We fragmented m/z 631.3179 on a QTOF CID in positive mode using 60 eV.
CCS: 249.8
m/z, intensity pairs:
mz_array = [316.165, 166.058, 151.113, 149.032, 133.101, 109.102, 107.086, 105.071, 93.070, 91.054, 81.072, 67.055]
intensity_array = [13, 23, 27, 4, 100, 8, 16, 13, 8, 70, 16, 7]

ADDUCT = [2M+H]+
FORMULA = C15H20F3N3O
PRECURSOR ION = C30H41F6N6O2+
SMILES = O=C(NCc1ncc(C(F)(F)F)[nH]1)C1CC1C1CCCCC1
